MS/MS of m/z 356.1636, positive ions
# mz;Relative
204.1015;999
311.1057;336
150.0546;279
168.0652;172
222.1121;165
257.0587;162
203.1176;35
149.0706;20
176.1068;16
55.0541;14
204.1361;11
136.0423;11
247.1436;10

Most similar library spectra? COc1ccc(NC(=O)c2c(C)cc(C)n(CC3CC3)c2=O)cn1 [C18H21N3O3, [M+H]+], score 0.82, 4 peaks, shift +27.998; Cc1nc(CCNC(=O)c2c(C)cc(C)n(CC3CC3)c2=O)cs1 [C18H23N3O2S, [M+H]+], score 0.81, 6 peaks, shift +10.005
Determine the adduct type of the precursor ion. [M+H]+
Candidate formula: C16H25N3O4S
Major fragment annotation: 311.1057 C14H19N2O4S+, 257.0587 C10H13N2O4S+, 204.1015 C12H14NO2+, 203.1176 C12H15N2O+, 150.0546 C8H8NO2+
Can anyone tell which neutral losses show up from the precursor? C2H7N (dimethylamine or ethylamine) to 311.1057
Resolved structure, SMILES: Cc1cc(C)n(CC2CC2)c(=O)c1C(=O)NCCS(=O)(=O)N(C)C
MS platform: Orbitrap ID-X
Energy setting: NCE 30%
